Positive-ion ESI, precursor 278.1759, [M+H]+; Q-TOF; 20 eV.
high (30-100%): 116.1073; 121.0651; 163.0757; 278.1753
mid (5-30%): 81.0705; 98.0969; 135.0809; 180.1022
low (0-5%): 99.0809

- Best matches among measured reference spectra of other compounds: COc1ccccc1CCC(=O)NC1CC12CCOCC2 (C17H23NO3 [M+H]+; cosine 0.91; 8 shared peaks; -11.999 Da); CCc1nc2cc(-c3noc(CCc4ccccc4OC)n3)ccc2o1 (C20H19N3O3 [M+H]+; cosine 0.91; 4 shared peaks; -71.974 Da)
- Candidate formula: C16H23NO3
- Looking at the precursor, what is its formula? C16H24NO3+
- Product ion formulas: 163.0757 C10H11O2+; 121.0651 C8H9O+; 116.1073 C6H14NO+
- Loss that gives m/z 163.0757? C6H13NO
- SMILES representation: COc1ccccc1CCC(=O)NC1CCC(O)CC1
